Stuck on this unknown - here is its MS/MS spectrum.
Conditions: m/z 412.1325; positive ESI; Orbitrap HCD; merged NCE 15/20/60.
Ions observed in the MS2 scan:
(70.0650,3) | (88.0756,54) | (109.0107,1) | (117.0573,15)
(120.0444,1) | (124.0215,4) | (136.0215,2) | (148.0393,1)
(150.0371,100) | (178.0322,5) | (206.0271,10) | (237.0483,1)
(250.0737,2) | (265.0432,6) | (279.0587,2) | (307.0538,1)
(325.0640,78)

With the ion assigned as [M+H]+, the free molecule has mass 412.1325 - 1.0073 = 411.1252.
Formula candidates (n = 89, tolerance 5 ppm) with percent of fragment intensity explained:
C21H21N3O4S -0.1 ppm, 100%
C13H17N9O7 +0.3 ppm, 97%
C12H23FN7O4PS -0.4 ppm, 99%
C11H19F2N9O4S +0.8 ppm, 96%
C16H22ClN7O2S +2.0 ppm, 96%
Coverage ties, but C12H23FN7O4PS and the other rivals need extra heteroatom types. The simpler C21H21N3O4S is right (-0.1 ppm; RDBE 13).
Here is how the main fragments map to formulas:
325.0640 C17H13N2O3S+, loss of morpholine (C4H9NO)
265.0432 C15H9N2OS+, loss of C6H13NO3
206.0271 C10H8NO2S+, loss of C11H14N2O2
178.0322 C9H8NOS+, loss of C12H14N2O3
150.0371 C8H8NS+, loss of C13H14N2O4
117.0573 C8H7N+, loss of C13H15N2O4S
88.0756 C4H10NO+, loss of C17H12N2O3S
Hence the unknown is c1ccc(NC(=O)CN2C(=O)CSc3ccccc32)c(C(=O)N2CCOCC2)c1, corresponding to C21H21N3O4S.
